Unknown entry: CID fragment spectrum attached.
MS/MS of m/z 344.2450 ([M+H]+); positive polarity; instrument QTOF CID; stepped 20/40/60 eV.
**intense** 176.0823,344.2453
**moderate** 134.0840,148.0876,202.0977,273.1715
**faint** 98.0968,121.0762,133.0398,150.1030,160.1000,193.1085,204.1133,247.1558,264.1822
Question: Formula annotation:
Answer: C19H29N5O
Question: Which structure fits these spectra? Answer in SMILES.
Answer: c1(CNC(=O)NC2C=CCCC2)ccnc(N2CCN(CC)CC2)c1
